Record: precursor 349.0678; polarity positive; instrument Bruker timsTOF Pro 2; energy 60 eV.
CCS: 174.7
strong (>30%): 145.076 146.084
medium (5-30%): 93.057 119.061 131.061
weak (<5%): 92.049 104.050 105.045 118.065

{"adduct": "[M+H]+", "formula": "C16H16N2O3S2", "smiles": "c1(S(=O)Cc2cn3cccc(C)c3n2)ccccc1S(C)(=O)=O", "name": "2-[(2-methanesulfonylbenzenesulfinyl)methyl]-8-methylimidazo[1,2-a]pyridine"}
